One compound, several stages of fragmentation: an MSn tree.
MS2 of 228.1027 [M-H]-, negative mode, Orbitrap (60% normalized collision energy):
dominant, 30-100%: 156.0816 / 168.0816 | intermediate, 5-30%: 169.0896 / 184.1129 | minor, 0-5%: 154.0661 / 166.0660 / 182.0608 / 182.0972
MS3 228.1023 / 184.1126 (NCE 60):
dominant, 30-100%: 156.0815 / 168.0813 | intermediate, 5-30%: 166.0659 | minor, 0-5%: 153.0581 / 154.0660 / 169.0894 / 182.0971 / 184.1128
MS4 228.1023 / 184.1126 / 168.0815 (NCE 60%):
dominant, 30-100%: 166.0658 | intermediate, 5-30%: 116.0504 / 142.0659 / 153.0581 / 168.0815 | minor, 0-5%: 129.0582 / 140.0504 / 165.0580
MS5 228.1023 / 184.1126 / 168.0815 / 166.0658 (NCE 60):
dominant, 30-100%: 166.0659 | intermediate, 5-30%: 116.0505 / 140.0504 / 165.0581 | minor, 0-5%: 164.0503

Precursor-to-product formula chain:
C14H14NO2-, minus CO2 gives C13H14N-, minus CH4 gives C12H10N-, minus H2 gives C12H8N-
FORMULA: C14H15NO2
SMILES: O=C(O)CC1CCCc2c1[nH]c1ccccc21
